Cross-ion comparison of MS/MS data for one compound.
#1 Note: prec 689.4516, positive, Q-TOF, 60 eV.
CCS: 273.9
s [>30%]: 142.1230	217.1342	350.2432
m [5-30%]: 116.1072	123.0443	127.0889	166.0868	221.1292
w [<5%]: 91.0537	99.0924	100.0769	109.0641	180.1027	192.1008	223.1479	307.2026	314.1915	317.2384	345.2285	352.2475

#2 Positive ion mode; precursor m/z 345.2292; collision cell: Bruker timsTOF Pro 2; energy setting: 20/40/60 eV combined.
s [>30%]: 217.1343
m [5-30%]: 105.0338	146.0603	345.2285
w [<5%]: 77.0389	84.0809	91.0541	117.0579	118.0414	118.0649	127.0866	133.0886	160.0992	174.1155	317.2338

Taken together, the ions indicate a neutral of 344.2222 from 689.4516 as [2M+H]+, 344.2219 from 345.2292 as [M+H]+.
Question: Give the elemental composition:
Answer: C19H28N4O2
Question: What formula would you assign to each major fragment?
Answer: from the [2M+H]+ precursor, 217.1342 C13H17N2O+, 123.0443 C7H7O2+, 116.1072 C6H14NO+, 100.0769 C5H10NO+, 99.0924 C5H11N2+
Question: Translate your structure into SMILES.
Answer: N1(C(=O)c2ccc(N3CCN(CC)CC3)cc2)CCCNC(=O)C1C
